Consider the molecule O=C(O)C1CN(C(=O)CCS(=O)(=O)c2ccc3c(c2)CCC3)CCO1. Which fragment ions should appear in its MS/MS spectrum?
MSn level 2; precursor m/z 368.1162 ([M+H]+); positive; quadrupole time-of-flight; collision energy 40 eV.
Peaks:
<pre>
86.0600/10 <C4H8NO+>
116.0623/5 <C9H8+>
132.0656/7 <C5H10NO3+>
137.0417/3 <C8H9S+>
140.0711/8 <C7H10NO2+>
165.0373/100 <C9H9OS+>
167.0341/6 <C8H7O4+>
186.0765/3 <C8H12NO4+>
</pre>
Ion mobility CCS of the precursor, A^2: 186.6
